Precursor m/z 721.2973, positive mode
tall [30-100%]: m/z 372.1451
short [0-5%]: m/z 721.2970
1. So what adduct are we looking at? [2M+Na]+
2. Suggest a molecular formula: C19H19N5O2
3. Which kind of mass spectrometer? Bruker timsTOF Pro 2
4. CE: 20 eV
5. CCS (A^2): 271.4
